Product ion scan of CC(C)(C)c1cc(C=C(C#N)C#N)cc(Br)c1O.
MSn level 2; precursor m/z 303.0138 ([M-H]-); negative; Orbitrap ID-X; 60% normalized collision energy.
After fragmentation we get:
strong (>30%): 78.918 [Br-] 179.061 [C12H7N2-] 180.069 [C12H8N2-] 207.056 [C13H7N2O-]
medium (5-30%): 165.045 193.040 208.064 [C13H8N2O-] 209.071 [C13H9N2O-]
weak (<5%): 195.056 286.982 [C13H8BrN2O-] 303.013 [C14H12BrN2O-]
